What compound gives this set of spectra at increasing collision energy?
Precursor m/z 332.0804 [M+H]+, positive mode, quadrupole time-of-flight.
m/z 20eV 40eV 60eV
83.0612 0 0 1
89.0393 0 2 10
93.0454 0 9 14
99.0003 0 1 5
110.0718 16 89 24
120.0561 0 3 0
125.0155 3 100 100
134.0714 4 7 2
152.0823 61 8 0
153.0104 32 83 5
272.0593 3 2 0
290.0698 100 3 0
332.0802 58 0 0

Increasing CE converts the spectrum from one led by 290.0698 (C14H13ClN3O2+) to one led by 125.0155 (C7H6Cl+).
{"fragments": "290.0698 C14H13ClN3O2+, 153.0104 C8H6ClO+, 152.0823 C7H10N3O+, 125.0155 C7H6Cl+, 110.0718 C5H8N3+, 93.0454 C5H5N2+", "formula": "C16H14ClN3O3", "smiles": "CC(=O)Nc1cccnc1NC(=O)C1COc2ccc(Cl)cc21"}
